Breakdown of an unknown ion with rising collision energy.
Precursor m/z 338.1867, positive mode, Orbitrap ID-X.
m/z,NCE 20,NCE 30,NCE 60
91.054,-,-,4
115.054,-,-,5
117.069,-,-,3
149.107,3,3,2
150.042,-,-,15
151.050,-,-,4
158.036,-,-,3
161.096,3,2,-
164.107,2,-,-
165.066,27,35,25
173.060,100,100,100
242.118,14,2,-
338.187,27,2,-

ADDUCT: [M+H]+
FRAGMENTS: 242.118 C15H16NO2+, 173.060 C11H9O2+
FORMULA: C20H23N3O2
SMILES: CCc1ccc2occ(C(=O)N3CCCC3c3cn(C)nc3C)c2c1
